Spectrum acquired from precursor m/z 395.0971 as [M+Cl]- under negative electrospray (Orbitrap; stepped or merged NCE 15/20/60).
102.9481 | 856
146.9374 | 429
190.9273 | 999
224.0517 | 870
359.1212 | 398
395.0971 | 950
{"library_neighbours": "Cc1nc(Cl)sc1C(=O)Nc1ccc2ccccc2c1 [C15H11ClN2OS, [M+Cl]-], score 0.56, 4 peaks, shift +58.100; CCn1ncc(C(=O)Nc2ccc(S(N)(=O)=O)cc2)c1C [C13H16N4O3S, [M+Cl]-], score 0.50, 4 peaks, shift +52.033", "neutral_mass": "360.1285", "candidate_formulas": "C14H18F6N2O2 (+1.3 ppm), C12H15F3N8O2 (+1.9 ppm), C19H18F2N2O3 (-2.4 ppm), C10H26ClN6O2PS (+3.6 ppm); 51 CHNOPSFCl formulas within 5 ppm", "formula": "C19H18F2N2O3", "fragments": "359.1212 C19H17F2N2O3-", "groups": "amide, lactam, methoxy, benzene ring, aryl fluoride", "smiles": "COc1ccc(N2CC(C(=O)NCc3cc(F)cc(F)c3)CC2=O)cc1"}
